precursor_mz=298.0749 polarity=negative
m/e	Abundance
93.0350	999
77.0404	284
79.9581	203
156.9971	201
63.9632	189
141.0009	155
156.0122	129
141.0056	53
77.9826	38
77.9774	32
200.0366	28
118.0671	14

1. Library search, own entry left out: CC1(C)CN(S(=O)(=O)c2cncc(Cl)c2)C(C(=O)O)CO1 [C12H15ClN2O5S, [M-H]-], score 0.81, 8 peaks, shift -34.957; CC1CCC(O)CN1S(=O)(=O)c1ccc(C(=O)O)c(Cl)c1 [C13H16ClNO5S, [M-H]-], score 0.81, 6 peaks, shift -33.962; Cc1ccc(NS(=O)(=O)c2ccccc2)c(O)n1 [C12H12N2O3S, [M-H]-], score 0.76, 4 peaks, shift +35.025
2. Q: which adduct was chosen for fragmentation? [M-H]-
3. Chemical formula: C13H17NO5S
4. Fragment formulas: 156.9971 C6H5O3S-, 93.0350 C6H5O-, 79.9581 O3S-, 77.0404 C6H5-, 63.9632 O2S-
5. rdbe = 6
6. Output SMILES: CCC1COCCN1S(=O)(=O)c1ccccc1C(=O)O
7. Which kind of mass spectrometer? Bruker timsTOF Pro 2
8. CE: 60 eV
9. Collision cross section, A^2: 161.5
